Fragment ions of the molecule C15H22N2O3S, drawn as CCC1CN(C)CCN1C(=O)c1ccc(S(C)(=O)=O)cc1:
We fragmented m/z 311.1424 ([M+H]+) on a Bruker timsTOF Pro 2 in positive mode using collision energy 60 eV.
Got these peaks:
mz,intensity,formula
183.0136,12,
121.0287,100,
120.0211,10,
104.0262,31,C7H4O+
93.0341,71,C6H5O+
92.0263,27,C6H4O+
76.0309,19,C6H4+
65.0391,21,C5H5+
Collision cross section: 203.4
